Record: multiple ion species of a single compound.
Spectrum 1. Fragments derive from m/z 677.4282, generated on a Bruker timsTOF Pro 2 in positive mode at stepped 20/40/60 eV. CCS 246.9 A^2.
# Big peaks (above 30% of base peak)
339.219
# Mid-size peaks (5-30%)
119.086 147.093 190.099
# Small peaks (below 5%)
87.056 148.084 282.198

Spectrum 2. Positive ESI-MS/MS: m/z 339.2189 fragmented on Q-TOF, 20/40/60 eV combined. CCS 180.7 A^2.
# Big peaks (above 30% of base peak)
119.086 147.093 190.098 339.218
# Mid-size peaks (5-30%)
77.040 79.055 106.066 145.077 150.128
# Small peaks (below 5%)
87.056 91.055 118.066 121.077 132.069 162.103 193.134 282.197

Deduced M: 338.2105 from 677.4282 as [2M+H]+, 338.2116 from 339.2189 as [M+H]+.
formula	C20H26N4O
fragments	from the [2M+H]+ precursor, 339.219 C20H27N4O+; 190.099 C10H12N3O+; 147.093 C9H11N2+; 119.086 C9H11+
smiles	Cc1ncc2c(n1)CCCC2NC(=O)N(C)Cc1c(C)cccc1C
